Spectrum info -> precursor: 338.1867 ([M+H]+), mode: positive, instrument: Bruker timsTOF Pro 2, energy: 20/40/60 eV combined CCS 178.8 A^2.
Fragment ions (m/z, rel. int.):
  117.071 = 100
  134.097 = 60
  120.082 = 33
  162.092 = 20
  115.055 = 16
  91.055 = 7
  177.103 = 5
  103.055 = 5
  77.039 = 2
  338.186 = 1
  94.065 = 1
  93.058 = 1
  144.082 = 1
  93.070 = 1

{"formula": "C20H23N3O2", "fragments": "162.092 C10H12NO+, 134.097 C9H12N+, 120.082 C8H10N+, 117.071 C9H9+, 115.055 C9H7+", "diagnostic_ions": "91.055 = benzyl/tropylium", "smiles": "CC(=O)Nc1cccc(C(C)NC(=O)NC2Cc3ccccc3C2)c1", "name": "N-[3-(1-{[(2,3-dihydro-1H-inden-2-yl)carbamoyl]amino}ethyl)phenyl]acetamide"}
